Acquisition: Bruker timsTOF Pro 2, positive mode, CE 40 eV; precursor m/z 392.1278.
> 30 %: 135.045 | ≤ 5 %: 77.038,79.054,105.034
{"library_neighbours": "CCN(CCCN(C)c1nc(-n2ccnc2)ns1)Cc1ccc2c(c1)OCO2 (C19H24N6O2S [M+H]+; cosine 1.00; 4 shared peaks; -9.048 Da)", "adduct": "[M+H]+", "formula": "C18H21N3O5S", "fragments": "135.045 C8H7O2+", "diagnostic_ions": "135.045 = methylenedioxybenzyl or methoxybenzoyl, 77.038 = phenyl", "rdbe": "10", "smiles": "CNS(=O)(=O)c1ccc(CNC(=O)N(C)Cc2ccc3c(c2)OCO3)cc1", "name": "3-[(1,3-dioxaindan-5-yl)methyl]-3-methyl-1-{[4-(methylsulfamoyl)phenyl]methyl}urea"}
